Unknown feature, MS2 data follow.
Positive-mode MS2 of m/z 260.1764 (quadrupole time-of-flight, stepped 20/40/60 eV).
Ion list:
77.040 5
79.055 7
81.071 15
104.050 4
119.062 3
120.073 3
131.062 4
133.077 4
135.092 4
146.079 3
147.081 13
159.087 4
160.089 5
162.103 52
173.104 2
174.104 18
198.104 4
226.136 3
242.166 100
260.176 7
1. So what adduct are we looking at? [M+H]+
2. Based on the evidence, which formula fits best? C15H21N3O
3. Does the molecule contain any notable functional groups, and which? alcohol; aniline nitrogen; nitrile; pyridine
4. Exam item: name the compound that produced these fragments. 2-{[(1-hydroxycyclopentyl)methyl](methyl)amino}-4,6-dimethylpyridine-3-carbonitrile
5. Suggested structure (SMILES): Cc1cc(C)c(C#N)c(N(C)CC2(O)CCCC2)n1
